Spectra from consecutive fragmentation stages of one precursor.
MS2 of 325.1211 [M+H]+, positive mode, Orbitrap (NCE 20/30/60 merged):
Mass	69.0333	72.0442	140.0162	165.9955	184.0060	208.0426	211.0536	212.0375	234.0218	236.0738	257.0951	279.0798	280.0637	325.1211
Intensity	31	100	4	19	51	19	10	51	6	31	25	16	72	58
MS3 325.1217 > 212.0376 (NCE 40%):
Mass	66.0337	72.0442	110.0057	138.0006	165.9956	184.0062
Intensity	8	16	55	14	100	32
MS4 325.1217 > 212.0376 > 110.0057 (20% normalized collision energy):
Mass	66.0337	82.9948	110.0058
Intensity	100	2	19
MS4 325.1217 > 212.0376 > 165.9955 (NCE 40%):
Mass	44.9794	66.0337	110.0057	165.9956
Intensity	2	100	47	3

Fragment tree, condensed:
C15H21N2O4S+ -(C6H11NO)-> C9H10NO3S+ -(C2H6O)-> C7H4NO2S+
Formula: C15H20N2O4S
Smiles: CCOC(=O)c1c(NC(=O)C2CC2)sc(C(=O)N(C)C)c1C
